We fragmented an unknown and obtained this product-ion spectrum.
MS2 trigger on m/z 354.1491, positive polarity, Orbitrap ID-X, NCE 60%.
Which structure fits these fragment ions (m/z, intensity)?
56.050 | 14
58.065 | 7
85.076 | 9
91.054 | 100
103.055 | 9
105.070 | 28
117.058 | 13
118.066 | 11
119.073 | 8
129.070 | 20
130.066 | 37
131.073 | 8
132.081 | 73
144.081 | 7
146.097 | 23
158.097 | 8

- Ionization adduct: [M+H]+
- Molecular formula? C16H23N3O4S
- What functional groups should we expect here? lactam, sulfonamide, benzene ring, morpholine
- Annotated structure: c1cccc(CC2C(=O)NCCCN2S(=O)(=O)N2CCOCC2)c1
